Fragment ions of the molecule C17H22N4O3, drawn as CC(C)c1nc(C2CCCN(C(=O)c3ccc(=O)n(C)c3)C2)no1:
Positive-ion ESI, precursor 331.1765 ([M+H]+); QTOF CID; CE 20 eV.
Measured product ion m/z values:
136.0400(100),222.1243(18),261.1353(14),331.1767(42)
CCS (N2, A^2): 183.6
